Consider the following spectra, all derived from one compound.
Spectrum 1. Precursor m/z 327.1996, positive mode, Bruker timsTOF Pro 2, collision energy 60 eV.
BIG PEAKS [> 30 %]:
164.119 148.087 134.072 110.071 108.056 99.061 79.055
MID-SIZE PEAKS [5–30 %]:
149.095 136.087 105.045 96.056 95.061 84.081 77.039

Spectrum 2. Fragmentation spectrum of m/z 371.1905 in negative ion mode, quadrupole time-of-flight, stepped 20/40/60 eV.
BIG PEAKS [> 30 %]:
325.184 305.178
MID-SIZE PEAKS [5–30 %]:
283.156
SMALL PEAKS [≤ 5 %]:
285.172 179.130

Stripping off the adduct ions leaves 326.1923 from 327.1996 as [M+H]+, 326.1923 from 371.1905 as [M+HCOO]-.
Question: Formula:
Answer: C16H24F2N4O
Question: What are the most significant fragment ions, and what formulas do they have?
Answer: from the [M+HCOO]- precursor, 325.184 C16H23F2N4O-; 305.178 C16H22FN4O-; 285.172 C16H21N4O-
Question: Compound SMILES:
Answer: Cn1nccc1N1CCCC(NC(=O)C2CCCC(F)(F)C2)C1
